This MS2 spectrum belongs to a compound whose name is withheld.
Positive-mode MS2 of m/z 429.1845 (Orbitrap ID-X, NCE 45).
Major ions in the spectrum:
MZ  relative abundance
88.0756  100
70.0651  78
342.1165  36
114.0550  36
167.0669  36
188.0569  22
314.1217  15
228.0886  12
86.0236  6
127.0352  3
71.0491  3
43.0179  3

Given [M+H]+, one obtains M = 429.1845 - 1.0073 = 428.1772 Da.
Mass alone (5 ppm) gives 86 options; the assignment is C21H22F2N6O2, error 0.0 ppm, RDBE 13.
The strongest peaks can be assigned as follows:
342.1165 C17H14F2N5O+, loss of C4H9NO
167.0669 C10H9F2+, loss of C11H14N6O2
114.0550 C5H8NO2+, loss of C16H15F2N5
88.0756 C4H10NO+, loss of C17H13F2N5O
70.0651 C4H8N+, loss of C17H15F2N5O2; pyrrolinium (proline/pyrrolidine immonium)
Cleaved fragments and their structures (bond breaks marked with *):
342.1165 *C(=O)Nc1cnn2ccc(N3CCCC3c3cc(F)ccc3F)nc12
167.0669 *CCCC(*)c1cc(F)ccc1F
114.0550 *C(=O)N1CCC(O)C1
88.0756 *N1CCC(O)C1
The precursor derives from Larotrectinib (C21H22F2N6O2), SMILES Fc1ccc(F)c(C2CCCN2c2ccn3ncc(NC(=O)N4CCC(O)C4)c3n2)c1.
